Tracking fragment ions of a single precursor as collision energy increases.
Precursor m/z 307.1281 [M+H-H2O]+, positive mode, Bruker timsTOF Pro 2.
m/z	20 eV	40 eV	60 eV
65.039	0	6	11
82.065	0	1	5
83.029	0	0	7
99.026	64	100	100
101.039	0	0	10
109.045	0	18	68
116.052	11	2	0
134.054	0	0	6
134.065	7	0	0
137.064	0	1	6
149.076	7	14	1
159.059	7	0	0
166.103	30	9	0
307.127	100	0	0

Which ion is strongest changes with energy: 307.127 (C16H20FN2OS+) at the low end, 99.026 (C5H7S+) at the high end.
Question: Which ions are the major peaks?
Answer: 166.103 C10H13FN+; 149.076 C10H10F+; 116.052 C5H10NS+; 109.045 C7H6F+; 101.039 C8H5+; 99.026 C5H7S+; 65.039 C5H5+
Question: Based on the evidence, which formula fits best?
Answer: C16H21FN2O2S
Question: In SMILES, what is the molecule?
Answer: O=C(NCC1(O)CCSC1)NCC1(c2ccccc2F)CC1
